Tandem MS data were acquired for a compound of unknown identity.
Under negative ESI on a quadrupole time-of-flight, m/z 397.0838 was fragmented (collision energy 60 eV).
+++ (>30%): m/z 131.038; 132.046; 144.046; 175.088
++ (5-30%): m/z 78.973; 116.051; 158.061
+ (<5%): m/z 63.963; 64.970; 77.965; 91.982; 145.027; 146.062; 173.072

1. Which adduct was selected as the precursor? [M-H]-
2. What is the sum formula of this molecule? C18H17F3N2O3S
3. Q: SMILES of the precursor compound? O=C1Cc2ccccc2N1CCNS(=O)(=O)Cc1ccccc1C(F)(F)F
